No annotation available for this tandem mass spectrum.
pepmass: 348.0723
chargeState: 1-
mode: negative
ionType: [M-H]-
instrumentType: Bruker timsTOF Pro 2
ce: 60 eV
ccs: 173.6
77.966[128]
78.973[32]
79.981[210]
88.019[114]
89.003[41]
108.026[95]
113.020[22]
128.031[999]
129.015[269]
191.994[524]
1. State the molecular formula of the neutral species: C14H17F2NO5S
2. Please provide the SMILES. O=C(O)C(CNS(=O)(=O)c1ccc(F)c(F)c1)C1CCOCC1
3. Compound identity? 3-(3,4-difluorobenzenesulfonamido)-2-(oxan-4-yl)propanoic acid
